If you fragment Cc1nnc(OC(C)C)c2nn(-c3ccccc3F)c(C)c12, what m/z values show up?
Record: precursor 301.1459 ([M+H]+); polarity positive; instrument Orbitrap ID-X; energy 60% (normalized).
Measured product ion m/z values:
high (>30%):
136.055,259.099 [C13H12FN4O+]
mid (5-30%):
162.071,182.084,187.067,189.082,203.061,209.095,216.093,228.057 [C12H7FN3O+],230.073
low (<5%):
232.088
